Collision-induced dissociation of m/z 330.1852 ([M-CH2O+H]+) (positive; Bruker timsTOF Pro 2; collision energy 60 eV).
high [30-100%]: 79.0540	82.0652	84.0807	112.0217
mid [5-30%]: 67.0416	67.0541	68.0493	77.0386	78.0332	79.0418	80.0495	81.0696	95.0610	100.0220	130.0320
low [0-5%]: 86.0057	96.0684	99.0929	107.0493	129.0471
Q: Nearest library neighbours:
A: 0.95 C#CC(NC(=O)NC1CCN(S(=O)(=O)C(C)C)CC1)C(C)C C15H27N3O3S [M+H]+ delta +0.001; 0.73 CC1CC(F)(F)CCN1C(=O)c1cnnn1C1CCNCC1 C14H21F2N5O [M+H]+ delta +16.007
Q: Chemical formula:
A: C16H29N3O4S
Q: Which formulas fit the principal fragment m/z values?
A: 112.0217 C5H6NS+, 84.0807 C5H10N+, 82.0652 C5H8N+
Q: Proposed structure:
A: C12(C)CN(C(=O)NCCN3CCOC(C)(C)C3)CC1CS(=O)(=O)C2
